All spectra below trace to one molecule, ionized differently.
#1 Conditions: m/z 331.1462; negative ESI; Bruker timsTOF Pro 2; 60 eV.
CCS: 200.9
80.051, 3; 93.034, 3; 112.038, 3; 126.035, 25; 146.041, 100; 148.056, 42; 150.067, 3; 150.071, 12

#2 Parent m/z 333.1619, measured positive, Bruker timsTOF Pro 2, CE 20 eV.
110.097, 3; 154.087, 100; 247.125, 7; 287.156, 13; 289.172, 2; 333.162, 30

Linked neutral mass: 332.1535 from 331.1462 as [M-H]-; 332.1546 from 333.1619 as [M+H]+
FORMULA: C18H21FN2O3
FRAGMENTS: from the [M-H]- precursor, 150.071 C9H9FN-, 148.056 C9H7FN-, 146.041 C9H5FN-
SMILES: O=C(O)C1CCC(C(=O)N2CCCc3cc(F)ccc32)N1C1CC1
